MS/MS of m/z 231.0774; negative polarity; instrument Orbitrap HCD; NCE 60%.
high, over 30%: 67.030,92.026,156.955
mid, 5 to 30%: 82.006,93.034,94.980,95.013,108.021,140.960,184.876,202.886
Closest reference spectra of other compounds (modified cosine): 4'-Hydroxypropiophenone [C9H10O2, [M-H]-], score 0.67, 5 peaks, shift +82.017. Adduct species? [M-H]-. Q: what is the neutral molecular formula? C12H12N2O3. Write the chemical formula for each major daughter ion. 108.021 C6H4O2-, 93.034 C6H5O-, 92.026 C6H4O-, 67.030 C3H3N2-. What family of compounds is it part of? Benzenoids > Benzene and substituted derivatives > Benzoic acids and derivatives. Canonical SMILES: O=C(O)c1ccc(OCCn2ccnc2)cc1. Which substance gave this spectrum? Dazoxiben.
